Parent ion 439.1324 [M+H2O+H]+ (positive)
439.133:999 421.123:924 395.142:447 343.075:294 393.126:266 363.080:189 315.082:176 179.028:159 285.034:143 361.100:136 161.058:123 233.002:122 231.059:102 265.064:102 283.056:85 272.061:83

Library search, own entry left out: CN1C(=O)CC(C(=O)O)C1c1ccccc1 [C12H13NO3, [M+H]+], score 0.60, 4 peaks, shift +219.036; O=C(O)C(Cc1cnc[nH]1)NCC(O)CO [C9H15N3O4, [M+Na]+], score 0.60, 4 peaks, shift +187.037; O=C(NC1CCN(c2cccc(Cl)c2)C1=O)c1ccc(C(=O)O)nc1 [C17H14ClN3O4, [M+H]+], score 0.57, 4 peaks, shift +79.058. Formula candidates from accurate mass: C23H20N2O4S (+0.4 ppm), C14H19F2N6O5P (+5.5 ppm), C11H26FN6O4PS2 (-7.9 ppm); 239 CHNOPSFCl formulas within 10 ppm. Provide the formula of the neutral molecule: C23H20N2O4S. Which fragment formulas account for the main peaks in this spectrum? 421.123 C23H21N2O4S+, 393.126 C22H21N2O3S+, 363.080 C20H15N2O3S+, 361.100 C21H17N2O2S+, 343.075 C17H15N2O4S+, 315.082 C16H15N2O3S+, 179.028 C8H7N2OS+. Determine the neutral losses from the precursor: H2O (water) to 421.123. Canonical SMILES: COc1ccc(OC)c(C=c2sc3nc(=O)c(Cc4ccccc4)c(C)n3c2=O)c1. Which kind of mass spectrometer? Bruker timsTOF Pro 2. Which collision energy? stepped 20/40/60 eV. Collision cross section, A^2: 204.9.
